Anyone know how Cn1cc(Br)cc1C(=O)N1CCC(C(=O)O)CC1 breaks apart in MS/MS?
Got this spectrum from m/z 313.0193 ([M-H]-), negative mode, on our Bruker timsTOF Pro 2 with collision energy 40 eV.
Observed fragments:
143.9450	999
78.9179	990
157.9606	678
269.0293	80
108.0438	31
Collision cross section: 180.1
